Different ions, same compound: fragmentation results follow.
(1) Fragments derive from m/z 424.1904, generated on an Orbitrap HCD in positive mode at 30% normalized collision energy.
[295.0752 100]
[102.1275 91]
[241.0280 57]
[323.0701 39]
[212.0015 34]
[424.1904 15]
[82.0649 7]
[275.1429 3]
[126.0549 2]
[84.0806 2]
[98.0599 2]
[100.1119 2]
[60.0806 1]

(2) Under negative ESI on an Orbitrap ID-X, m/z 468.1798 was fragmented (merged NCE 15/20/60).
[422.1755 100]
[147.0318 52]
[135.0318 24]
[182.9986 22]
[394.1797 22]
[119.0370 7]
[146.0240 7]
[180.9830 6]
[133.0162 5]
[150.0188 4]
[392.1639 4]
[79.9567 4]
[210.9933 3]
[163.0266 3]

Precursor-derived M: 423.1831 from 424.1904 as [M+H]+, 423.1816 from 468.1798 as [M+HCOO]-.
What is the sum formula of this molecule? C20H29N3O5S
Main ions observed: from the [M+HCOO]- precursor, 394.1797 C19H28N3O4S-, 147.0318 C8H5NO2-, 135.0318 C7H5NO2-, 133.0162 C7H3NO2-, 119.0370 C7H5NO-
Proposed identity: 1-[(3-oxo-3,4-dihydro-2H-1,4-benzoxazin-6-yl)sulfonyl]-N,N-dipropylpiperidine-4-carboxamide
Structure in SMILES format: CCCN(CCC)C(=O)C1CCN(S(=O)(=O)c2ccc3c(c2)NC(=O)CO3)CC1
